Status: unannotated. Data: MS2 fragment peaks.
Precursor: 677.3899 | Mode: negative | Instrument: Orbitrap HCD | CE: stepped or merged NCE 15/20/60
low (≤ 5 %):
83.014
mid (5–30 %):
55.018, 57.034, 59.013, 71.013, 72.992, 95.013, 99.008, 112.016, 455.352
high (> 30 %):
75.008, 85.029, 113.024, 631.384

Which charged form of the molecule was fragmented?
[M+HCOO]-
Calculate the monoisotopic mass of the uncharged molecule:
632.3924
What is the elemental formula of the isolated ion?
C37H57O11-
Peak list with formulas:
113.024 C5H5O3-; 85.029 C4H5O2-; 75.008 C2H3O3-
How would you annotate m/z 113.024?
C5H5O3-
For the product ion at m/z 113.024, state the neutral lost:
C32H52O8
Which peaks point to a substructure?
113.024 = hexuronic-acid or hexose ring fragment; 59.013 = acetate or sugar cross-ring ion
What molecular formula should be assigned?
C36H56O9
What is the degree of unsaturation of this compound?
9
Chemical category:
Lipids and lipid-like molecules > Prenol lipids > Terpene glycosides
Identify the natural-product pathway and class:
Terpenoids; Triterpenoids
Groups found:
carboxylic acid; alcohol; glycoside
Name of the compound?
Calenduloside E
Give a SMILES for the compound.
CC1(C)CCC2(C(=O)O)CCC3(C)C(=CCC4C5(C)CCC(OC6OC(C(=O)O)C(O)C(O)C6O)C(C)(C)C5CCC43C)C2C1
